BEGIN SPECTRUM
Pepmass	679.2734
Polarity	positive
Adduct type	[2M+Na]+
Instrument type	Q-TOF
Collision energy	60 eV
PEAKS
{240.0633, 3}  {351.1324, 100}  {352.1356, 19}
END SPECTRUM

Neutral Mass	328.1423
Formula	C18H20N2O4
Fragments	351.1324 C18H20N2NaO4+; 240.0633 C12H11NNaO3+
Smiles	c1nc(CCC(=O)N2CCCC(C(=O)O)C2)oc1-c1ccccc1
